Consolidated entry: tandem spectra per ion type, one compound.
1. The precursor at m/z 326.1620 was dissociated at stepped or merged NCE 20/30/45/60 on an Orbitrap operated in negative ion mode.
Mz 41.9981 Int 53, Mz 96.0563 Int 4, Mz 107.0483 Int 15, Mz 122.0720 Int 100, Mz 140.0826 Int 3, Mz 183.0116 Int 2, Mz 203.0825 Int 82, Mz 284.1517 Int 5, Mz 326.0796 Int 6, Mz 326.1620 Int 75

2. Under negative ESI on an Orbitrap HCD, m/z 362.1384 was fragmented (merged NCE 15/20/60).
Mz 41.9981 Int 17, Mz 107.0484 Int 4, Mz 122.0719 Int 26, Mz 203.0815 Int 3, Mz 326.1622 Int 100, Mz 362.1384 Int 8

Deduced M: 327.1693 from 326.1620 as [M-H]-; 327.1690 from 362.1384 as [M+Cl]-.
Question: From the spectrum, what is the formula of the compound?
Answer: C17H21N5O2
Question: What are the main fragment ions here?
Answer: from the [M-H]- precursor, 284.1517 C15H18N5O-, 203.0825 C11H11N2O2-, 122.0720 C6H8N3-, 107.0483 C5H5N3-, 41.9981 CNO-
Question: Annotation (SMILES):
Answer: CCc1nc(C(C)NC(=O)c2ccc3c(c2)CCN3C(C)=O)n[nH]1
Question: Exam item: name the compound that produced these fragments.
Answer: 1-acetyl-N-[1-(5-ethyl-1H-1,2,4-triazol-3-yl)ethyl]-2,3-dihydro-1H-indole-5-carboxamide
